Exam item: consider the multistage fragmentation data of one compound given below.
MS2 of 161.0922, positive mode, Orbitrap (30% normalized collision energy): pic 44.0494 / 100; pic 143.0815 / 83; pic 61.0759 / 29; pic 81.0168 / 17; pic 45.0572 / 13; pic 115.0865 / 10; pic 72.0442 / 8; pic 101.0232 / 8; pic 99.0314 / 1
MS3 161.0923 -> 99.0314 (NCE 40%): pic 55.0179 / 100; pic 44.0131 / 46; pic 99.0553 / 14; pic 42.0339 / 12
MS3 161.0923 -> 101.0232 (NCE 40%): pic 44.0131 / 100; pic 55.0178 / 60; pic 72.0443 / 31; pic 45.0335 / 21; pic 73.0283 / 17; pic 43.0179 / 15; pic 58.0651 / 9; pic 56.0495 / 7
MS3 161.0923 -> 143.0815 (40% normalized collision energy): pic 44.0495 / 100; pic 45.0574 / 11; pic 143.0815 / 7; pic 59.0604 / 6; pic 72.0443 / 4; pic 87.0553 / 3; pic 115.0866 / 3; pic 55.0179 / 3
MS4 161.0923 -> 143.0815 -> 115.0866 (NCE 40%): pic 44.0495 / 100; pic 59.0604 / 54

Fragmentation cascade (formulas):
C6H13N2O3+ -(C2H8NO)-> C4H5NO2+
C6H13N2O3+ -(C2H8N2)-> C4H5O3+
C6H13N2O3+ -(H2O)-> C6H11N2O2+ -(CO)-> C5H11N2O+
ADDUCT	[M+H]+
FORMULA	C6H12N2O3
SMILES	CN(C)NC(=O)CCC(=O)O
NAME	Daminozide
